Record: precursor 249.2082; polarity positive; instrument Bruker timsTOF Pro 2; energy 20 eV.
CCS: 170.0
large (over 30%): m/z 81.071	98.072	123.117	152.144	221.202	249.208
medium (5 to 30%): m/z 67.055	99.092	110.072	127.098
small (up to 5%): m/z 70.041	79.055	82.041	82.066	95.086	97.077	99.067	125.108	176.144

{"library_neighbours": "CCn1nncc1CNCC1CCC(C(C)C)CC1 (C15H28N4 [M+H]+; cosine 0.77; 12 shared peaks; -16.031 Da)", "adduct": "[M+H]+", "formula": "C14H24N4", "fragments": "152.144 C10H18N+, 127.098 C5H11N4+, 123.117 C9H15+, 98.072 C4H8N3+, 81.071 C6H9+", "groups": "secondary amine", "smiles": "C1(NCc2cnnn2CC)CC2(CCCCC2)C1"}
